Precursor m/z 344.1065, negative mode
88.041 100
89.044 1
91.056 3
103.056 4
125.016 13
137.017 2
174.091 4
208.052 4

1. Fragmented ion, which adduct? [M-H]-
2. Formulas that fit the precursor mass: C16H21ClFNO4 (-1.6 ppm), C19H20ClNO3 (+1.8 ppm), C17H16FN3O4 (+3.7 ppm), C10H13F2N9O3 (+8.2 ppm), C13H18F2N5O2P (-8.2 ppm); 74 CHNOPSFCl formulas within 10 ppm
3. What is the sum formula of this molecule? C19H20ClNO3
4. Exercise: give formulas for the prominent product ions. 125.016 C7H6Cl-, 103.056 C8H7-, 88.041 C3H6NO2-
5. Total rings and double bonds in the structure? 10
6. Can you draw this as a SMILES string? CC(NC(=O)C(Cc1ccccc1)Cc1ccc(Cl)cc1)C(=O)O
7. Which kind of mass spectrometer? Bruker timsTOF Pro 2
8. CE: 40 eV
9. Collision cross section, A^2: 190.3
